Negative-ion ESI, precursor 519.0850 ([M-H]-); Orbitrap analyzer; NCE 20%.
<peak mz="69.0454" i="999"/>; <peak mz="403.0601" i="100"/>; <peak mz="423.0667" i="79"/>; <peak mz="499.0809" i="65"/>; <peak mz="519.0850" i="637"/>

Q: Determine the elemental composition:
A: C21H18ClF5N4O4
Q: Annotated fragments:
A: 499.0809 C21H16ClF4N4O4-
Q: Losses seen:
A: FH (hydrogen fluoride) to 499.0809
Q: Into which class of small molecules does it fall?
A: Anilides
Q: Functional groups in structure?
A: amide, alcohol, benzene ring, trifluoromethyl, aryl fluoride, aryl chloride
Q: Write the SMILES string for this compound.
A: CCn1c(CO)nn(-c2cc(OC(C)C(F)(F)F)c(C(=O)Nc3c(F)cccc3Cl)cc2F)c1=O
